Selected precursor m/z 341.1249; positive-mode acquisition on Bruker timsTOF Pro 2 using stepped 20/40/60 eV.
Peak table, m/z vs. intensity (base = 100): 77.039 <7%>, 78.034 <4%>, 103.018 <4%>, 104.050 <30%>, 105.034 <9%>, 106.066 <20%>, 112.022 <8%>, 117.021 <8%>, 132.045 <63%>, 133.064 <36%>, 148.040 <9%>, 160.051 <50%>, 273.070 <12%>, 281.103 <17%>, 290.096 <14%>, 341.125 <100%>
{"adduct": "[M+H]+", "neutral_mass": "340.1172", "precursor_ion": "C17H17N4O4+", "fragments": "160.051 C8H6N3O+, 132.045 C8H6NO+, 104.050 C7H6N+", "diagnostic_ions": "105.034 = benzoyl, 77.039 = phenyl", "formula": "C17H16N4O4", "rdbe": "12", "groups": "ester, amide, methoxy, benzene ring", "smiles": "c12ccc(C(=O)Nc3ccc(OCC(=O)OC)cc3)cc1nnn2C"}
